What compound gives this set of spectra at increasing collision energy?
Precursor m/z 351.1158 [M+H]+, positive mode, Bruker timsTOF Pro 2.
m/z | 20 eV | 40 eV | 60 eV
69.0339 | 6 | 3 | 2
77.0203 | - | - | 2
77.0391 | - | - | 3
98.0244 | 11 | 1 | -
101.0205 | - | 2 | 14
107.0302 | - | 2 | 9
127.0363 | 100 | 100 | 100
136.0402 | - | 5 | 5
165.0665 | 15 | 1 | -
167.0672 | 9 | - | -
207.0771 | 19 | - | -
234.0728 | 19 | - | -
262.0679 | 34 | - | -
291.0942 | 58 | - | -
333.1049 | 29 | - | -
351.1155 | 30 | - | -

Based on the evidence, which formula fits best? C17H16F2N2O4. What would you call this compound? 3-[1-(5-cyclopropyl-1,2-oxazol-3-yl)-N-[(2,3-difluorophenyl)methyl]formamido]propanoic acid. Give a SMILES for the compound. O=C(O)CCN(Cc1cccc(F)c1F)C(=O)c1cc(C2CC2)on1.
